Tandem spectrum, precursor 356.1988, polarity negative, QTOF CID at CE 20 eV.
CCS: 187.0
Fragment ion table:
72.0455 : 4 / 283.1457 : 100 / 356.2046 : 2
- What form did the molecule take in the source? [M-H]-
- Which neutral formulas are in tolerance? C20H27N3O3 (+2.3 ppm), C16H33ClFNO4 (-6.0 ppm), C15H33F2N3S2 (-6.5 ppm); 41 CHNOPSFCl formulas within 10 ppm
- Chemical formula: C20H27N3O3
- Annotate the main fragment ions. 283.1457 C17H19N2O2-, 72.0455 C3H6NO-
- Total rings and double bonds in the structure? 9
- Best-matching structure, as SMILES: CNC(=O)CC1(O)CCCN(C(=O)CCc2cn(C)c3ccccc23)C1
